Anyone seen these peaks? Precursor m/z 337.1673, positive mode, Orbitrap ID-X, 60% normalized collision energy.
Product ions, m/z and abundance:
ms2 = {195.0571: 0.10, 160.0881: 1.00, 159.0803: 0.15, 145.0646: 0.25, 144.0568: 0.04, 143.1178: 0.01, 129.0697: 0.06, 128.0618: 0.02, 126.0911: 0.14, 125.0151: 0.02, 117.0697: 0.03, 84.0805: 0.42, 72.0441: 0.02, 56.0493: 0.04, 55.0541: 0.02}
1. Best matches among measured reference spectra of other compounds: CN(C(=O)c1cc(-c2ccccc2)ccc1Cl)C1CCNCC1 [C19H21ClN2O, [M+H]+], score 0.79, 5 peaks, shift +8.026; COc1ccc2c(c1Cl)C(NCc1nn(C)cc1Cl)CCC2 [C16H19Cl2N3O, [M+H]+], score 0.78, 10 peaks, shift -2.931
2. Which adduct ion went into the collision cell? [M+H]+
3. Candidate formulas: C18H25ClN2O2 (-1.3 ppm), C11H24F4N4OS (-2.0 ppm), C14H26FN2O4P (-4.2 ppm); 22 CHNOPSFCl formulas within 5 ppm
4. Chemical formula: C18H25ClN2O2
5. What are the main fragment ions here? 159.0803 C11H11O+, 145.0646 C10H9O+, 84.0805 C5H10N+
6. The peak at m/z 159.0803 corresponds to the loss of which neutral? C7H15ClN2O
7. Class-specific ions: 125.0151 = chlorobenzyl, 84.0805 = tetrahydropyridinium (piperidine type)
8. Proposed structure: COc1ccc2c(c1Cl)C(NC1CCN(C(C)=O)CC1)CCC2
